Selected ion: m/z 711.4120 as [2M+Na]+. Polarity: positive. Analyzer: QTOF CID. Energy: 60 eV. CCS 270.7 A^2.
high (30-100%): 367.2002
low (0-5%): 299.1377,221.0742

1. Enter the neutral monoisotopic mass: 344.2100
2. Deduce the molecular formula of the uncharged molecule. C20H28N2O3
3. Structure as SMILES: CC(C)N1CC(C(=O)NCc2ccccc2OC2CCCC2)CC1=O
